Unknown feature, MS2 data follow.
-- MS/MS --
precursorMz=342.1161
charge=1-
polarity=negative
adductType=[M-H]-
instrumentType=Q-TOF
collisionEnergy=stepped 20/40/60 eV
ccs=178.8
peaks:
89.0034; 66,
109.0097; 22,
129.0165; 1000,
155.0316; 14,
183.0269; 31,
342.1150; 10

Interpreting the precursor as [M-H]- gives M = 342.1161 + 1.0073, i.e. 343.1234 Da.
Taking C16H19F2NO5 from the 66 candidates at 10 ppm (+0.7 ppm error, RDBE 7).
Peak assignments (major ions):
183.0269 C9H5F2O2-, loss of C7H13NO3
129.0165 C6H3F2O-, loss of C10H15NO4
89.0034 C6HO-, loss of C10H17F2NO4
Parts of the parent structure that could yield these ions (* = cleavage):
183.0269 *C(=O)C(C)Oc1ccc(F)c(F)c1
129.0165 *Oc1ccc(F)c(F)c1
Verdict: CC(Oc1ccc(F)c(F)c1)C(=O)N(CC(=O)O)C1CCOCC1 (formula C16H19F2NO5).
